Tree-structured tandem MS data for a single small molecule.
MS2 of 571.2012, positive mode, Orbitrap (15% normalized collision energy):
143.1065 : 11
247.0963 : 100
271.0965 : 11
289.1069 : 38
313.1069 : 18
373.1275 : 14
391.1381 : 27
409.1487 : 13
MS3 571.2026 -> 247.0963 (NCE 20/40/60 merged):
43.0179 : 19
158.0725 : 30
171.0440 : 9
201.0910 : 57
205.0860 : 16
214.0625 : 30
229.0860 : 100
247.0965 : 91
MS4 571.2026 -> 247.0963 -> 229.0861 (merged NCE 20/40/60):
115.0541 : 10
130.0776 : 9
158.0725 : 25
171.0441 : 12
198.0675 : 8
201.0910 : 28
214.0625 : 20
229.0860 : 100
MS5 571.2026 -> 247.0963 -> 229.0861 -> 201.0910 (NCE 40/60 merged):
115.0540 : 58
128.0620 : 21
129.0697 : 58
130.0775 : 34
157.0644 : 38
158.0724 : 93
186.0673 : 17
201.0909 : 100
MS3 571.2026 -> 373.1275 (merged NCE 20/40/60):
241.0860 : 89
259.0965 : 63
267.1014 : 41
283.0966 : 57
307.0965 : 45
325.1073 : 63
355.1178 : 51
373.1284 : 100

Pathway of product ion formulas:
C26H35O14+ -(C12H20O10)-> C14H15O4+ -(H2O)-> C14H13O3+ -(CO)-> C13H13O2+
C26H35O14+ -(C6H14O7)-> C20H21O7+
adduct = [M+H]+
formula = C26H34O14
class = Organic oxygen compounds / Organooxygen compounds
smiles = COc1cc(OC2OC(COC3OC(CO)C(O)C(O)C3O)C(O)C(O)C2O)c2c(O)c(C(C)=O)c(C)cc2c1
name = Torachrysone gentiobioside
